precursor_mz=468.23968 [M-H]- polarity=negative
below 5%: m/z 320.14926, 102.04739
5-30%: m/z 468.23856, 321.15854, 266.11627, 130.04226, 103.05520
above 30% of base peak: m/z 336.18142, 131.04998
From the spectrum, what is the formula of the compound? C28H31N5O2
Assign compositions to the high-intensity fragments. 336.18142 C19H22N5O-; 131.04998 C9H7O-; 130.04226 C9H6O-
What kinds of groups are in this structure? lactam, phenol, tertiary amine, aniline nitrogen, benzene ring, pyrrolidine, pyrimidine
SMILES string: CC1(C)C(=O)N(C2CCc3c(O)cccc32)c2nc(Nc3cccc(CN4CCCC4)c3)ncc21
Which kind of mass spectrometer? Orbitrap ID-X, MSn scans merged into one pseudo-MS2
CE: NCE 20/30/40/60 merged
